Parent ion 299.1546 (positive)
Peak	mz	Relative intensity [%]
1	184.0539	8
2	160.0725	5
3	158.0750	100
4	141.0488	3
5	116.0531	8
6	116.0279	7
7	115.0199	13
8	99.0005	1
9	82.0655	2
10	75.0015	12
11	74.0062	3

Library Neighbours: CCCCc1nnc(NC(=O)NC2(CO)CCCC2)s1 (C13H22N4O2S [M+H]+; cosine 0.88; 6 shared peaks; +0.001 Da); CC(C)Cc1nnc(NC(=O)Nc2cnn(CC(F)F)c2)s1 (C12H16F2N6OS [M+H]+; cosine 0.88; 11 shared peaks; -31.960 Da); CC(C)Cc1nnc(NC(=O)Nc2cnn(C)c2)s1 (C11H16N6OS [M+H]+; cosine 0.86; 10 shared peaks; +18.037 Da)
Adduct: [M+H]+
Neutral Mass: 298.1463
Formula: C13H22N4O2S
Fragments: 184.0539 C7H10N3OS+, 158.0750 C6H12N3S+, 141.0488 C6H9N2S+, 116.0279 C3H6N3S+
Smiles: C(c1nnc(NC(=O)NC2(C)CCOCC2)s1)C(C)C
Instrument: Bruker timsTOF Pro 2
Collision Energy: 40 eV
Ccs: 176.4
